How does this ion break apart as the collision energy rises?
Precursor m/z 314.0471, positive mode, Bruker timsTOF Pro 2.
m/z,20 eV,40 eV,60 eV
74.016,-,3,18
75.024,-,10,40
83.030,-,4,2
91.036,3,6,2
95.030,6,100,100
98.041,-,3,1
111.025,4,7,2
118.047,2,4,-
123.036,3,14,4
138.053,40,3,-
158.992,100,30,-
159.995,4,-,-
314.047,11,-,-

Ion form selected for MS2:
[M+H]+
What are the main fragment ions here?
138.053 C5H7F3N+, 123.036 C3H9NO2S+
What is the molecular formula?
C11H11F4NO3S
Any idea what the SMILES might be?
O=S(=O)(NC1(C(F)(F)F)CCOC1)c1ccccc1F
Record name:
2-fluoro-N-[3-(trifluoromethyl)oxolan-3-yl]benzene-1-sulfonamide
